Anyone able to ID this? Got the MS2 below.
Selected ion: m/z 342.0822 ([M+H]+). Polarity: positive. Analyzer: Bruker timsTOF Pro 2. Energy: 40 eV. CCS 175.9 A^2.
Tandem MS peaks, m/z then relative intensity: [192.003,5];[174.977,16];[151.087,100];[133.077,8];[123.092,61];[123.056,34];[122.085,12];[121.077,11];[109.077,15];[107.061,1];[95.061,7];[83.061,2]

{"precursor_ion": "C15H15ClF2N3O2+", "formula": "C15H14ClF2N3O2", "rdbe": "9", "smiles": "Fc1cc(C(=O)NC2(c3nc(C)c[nH]3)CCOC2)c(F)cc1Cl"}
